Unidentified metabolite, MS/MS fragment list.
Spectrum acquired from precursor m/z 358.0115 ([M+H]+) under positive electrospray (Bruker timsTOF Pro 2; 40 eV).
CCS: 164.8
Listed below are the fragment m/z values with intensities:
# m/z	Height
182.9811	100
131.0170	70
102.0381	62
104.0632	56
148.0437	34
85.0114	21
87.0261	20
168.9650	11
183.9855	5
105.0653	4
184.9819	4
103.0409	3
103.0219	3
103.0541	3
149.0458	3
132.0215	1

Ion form [M+H]+; neutral M computed as 358.0115 - 1.0073 = 357.0042.
Elemental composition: C14H16BrNO3S, +2.2 ppm, RDBE 7.
Candidate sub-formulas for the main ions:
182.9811 C8H8Br+, loss of C6H9NO3S
168.9650 C7H6Br+, loss of C7H11NO3S
148.0437 C5H10NO2S+, loss of C9H7BrO
131.0170 C5H7O2S+, loss of C9H10BrNO
104.0632 C8H8+, loss of C6H9BrNO3S
103.0219 C4H7OS+, loss of C10H10BrNO2
102.0381 C4H8NS+, loss of C10H9BrO3
87.0261 C4H7S+, loss of C10H10BrNO3
85.0114 C4H5S+, loss of C10H12BrNO3
Result: 3-[3-(3-bromophenyl)propanamido]thiolane-3-carboxylic acid | C14H16BrNO3S | O=C(CCc1cccc(Br)c1)NC1(C(=O)O)CCSC1
Note: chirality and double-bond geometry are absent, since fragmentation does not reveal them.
